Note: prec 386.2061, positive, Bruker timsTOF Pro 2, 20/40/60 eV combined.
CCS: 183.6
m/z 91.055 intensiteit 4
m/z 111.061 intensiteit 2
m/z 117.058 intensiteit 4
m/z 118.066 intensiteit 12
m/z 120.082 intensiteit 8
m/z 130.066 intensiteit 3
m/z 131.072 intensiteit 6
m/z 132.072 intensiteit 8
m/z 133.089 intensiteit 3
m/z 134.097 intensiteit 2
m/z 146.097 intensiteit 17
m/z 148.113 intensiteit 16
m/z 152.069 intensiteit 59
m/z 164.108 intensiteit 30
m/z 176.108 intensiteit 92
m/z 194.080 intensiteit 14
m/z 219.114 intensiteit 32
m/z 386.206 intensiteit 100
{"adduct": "[M+H]+", "candidate_formulas": "C19H26F3N3O2 (+2.9 ppm), C21H27N3O4 (-3.5 ppm), C24H29ClFN (+4.1 ppm), C16H30F3N3O2S (-5.9 ppm), C17H34F2NO2PS (-7.2 ppm); 64 CHNOPSFCl formulas within 10 ppm", "formula": "C19H26F3N3O2", "fragments": "219.114 C12H15N2O2+; 194.080 C8H11F3NO+; 152.069 C6H9F3N+; 133.089 C9H11N+; 131.072 C9H9N+", "smiles": "CC1(C)C(C(F)(F)F)CCN1C(=O)NCc1ccccc1N1CCOCC1"}
